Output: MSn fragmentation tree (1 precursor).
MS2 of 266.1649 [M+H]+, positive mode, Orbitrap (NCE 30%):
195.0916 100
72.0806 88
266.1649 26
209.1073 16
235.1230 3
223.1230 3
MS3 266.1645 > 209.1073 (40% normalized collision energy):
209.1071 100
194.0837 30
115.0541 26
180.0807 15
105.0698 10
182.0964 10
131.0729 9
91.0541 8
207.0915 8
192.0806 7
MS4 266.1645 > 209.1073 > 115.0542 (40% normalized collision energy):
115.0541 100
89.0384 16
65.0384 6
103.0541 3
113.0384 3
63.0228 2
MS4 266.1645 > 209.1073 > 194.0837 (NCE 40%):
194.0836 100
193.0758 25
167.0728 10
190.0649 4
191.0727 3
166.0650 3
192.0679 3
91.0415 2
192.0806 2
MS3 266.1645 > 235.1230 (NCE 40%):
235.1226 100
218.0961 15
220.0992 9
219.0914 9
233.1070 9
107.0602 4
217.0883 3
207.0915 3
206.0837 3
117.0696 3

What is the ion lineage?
C17H20N3+ -(C3H7N)-> C14H13N2+ -(C5H6N2)-> C9H7+
C17H20N3+ -(C3H7N)-> C14H13N2+ -(CH3)-> C13H10N2+
C17H20N3+ -(CH5N)-> C16H15N2+
FORMULA	C17H19N3
CLASS	Organoheterocyclic compounds / Piperazinoazepines
SMILES	CN1CCN2c3ncccc3Cc3ccccc3C2C1
NAME	mirtazapine
